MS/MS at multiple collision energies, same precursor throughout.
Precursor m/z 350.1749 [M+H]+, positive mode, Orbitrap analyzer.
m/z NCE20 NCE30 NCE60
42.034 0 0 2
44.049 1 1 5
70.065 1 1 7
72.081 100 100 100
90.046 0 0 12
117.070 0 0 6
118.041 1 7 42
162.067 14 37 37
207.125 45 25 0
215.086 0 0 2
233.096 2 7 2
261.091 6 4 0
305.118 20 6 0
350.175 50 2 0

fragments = 305.118 C20H17O3+; 207.125 C12H17NO2+; 162.067 C10H10O2+; 118.041 C8H6O+; 90.046 C7H6+; 72.081 C4H10N+
formula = C22H23NO3
smiles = CN(C)CCOC(=O)c1ccc(COc2cccc3ccccc23)cc1
